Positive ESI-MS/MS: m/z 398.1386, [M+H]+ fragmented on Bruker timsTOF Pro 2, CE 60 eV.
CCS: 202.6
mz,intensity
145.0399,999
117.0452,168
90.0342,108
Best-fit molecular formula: C20H20ClN5O2
Top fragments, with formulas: 145.0399 C8H5N2O+; 117.0452 C7H5N2+; 90.0342 C6H4N+
What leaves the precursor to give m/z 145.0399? C12H16ClN3O
Rings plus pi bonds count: 13
Please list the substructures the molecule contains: amide, tertiary amine, benzene ring, pyridine, piperazine, pyrazole, aryl chloride
Report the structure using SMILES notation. O=C(CN1CCN(C(=O)c2cnn3ccccc23)CC1)Nc1ccccc1Cl
